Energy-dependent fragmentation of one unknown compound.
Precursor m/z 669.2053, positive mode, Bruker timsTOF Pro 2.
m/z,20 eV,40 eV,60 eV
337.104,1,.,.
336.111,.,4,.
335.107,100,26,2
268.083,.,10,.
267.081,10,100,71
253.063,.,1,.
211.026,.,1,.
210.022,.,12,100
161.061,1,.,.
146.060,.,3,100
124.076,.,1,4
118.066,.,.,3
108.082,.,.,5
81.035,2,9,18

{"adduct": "[2M+H]+", "fragments": "210.022 C9H8NO3S+, 146.060 C9H8NO+, 81.035 C5H5O+", "formula": "C16H18N2O4S", "smiles": "CCN(Cc1ccoc1)S(=O)(=O)c1ccc2c(c1)C(=O)NCC2", "name": "N-ethyl-N-[(furan-3-yl)methyl]-1-oxo-1,2,3,4-tetrahydroisoquinoline-7-sulfonamide"}
